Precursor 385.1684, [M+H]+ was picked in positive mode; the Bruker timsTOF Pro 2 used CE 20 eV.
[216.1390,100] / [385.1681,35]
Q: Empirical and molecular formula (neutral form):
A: C22H25ClN2O2
Q: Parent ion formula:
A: C22H26ClN2O2+
Q: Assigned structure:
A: CC(C(=O)NCc1ccccc1Cl)N1CC2(CCOCC2)c2ccccc21
